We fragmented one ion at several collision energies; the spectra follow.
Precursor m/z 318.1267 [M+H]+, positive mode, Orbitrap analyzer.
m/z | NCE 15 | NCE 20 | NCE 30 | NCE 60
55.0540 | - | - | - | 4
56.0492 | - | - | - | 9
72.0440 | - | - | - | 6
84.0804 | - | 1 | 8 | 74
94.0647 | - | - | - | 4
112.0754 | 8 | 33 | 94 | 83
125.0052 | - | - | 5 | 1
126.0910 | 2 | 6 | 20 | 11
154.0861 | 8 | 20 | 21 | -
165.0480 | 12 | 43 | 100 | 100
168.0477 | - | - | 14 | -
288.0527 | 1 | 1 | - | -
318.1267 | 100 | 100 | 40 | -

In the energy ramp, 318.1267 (C16H20N3O2S+) starts as the base peak and 165.0480 (C8H9N2S+) ends as it.
{"formula": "C16H19N3O2S", "smiles": "c1(C)cccc2sc(NC(=O)C3CCN(C(C)=O)CC3)nc12", "name": "1-acetyl-N-(4-methyl-1,3-benzothiazol-2-yl)piperidine-4-carboxamide"}
